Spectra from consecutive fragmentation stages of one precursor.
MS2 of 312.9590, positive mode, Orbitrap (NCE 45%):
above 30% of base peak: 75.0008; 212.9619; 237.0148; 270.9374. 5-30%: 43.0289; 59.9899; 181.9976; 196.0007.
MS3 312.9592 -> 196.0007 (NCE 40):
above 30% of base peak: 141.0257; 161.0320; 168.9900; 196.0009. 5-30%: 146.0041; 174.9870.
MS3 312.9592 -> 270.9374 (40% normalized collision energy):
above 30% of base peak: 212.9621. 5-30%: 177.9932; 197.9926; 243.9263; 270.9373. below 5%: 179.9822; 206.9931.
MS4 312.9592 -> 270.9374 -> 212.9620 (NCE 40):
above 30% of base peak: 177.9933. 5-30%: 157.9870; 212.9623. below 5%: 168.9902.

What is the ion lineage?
C8H5ClF3N4S2+ -(CH2N2)-> C7H3ClF3N2S2+ -(CNS)-> C6H3ClF3NS+
adduct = [M+H]+
formula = C8H4ClF3N4S2
name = 5-{[3-chloro-5-(trifluoromethyl)-2-pyridinyl]sulfanyl}-1,3,4-thiadiazol-2-amine
smiles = Nc1nnc(Sc2ncc(C(F)(F)F)cc2Cl)s1
